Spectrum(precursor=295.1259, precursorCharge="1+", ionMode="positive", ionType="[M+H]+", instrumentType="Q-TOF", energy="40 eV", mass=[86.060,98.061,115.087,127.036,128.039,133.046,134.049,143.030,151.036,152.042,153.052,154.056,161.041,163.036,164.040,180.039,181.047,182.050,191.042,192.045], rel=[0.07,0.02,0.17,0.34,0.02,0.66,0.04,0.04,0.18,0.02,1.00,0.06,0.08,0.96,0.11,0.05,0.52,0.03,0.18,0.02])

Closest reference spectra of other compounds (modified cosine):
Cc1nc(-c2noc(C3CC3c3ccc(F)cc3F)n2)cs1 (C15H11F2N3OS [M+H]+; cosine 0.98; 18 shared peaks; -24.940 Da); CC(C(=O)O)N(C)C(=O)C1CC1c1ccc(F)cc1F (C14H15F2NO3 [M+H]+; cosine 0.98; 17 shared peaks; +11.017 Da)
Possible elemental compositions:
C15H16F2N2O2 (+2.2 ppm), C8H13F3N8O (+7.4 ppm), C10H19FN4O3S (+8.3 ppm); 30 CHNOPSFCl formulas within 10 ppm
Molecular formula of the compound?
C15H16F2N2O2
Count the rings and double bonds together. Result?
8
Structure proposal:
CC1(C(N)=O)CN(C(=O)C2CC2c2ccc(F)cc2F)C1
